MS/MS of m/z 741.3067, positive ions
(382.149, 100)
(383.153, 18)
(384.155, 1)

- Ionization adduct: [2M+Na]+
- Best-fit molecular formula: C17H21N5O4
- Key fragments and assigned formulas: 382.149 C17H21N5NaO4+
- MS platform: Bruker timsTOF Pro 2
- Collision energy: 20 eV
- CCS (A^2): 247.4
